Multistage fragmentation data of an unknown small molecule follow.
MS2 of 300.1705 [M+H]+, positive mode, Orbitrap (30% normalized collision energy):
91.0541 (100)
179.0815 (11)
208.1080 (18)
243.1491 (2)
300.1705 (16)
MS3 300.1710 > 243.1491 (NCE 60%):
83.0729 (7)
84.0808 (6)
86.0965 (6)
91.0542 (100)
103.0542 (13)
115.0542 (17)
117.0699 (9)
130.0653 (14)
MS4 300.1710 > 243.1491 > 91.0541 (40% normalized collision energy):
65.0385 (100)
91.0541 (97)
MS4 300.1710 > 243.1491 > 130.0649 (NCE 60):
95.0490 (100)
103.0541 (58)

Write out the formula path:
C17H22N3O2+ -(C2H3NO)-> C15H19N2O+ -(C8H12N2O)-> C7H7+
formula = C17H21N3O2
smiles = n1(Cc2ccccc2)c(N2CCCCC2)cc(=O)n(C)c1=O
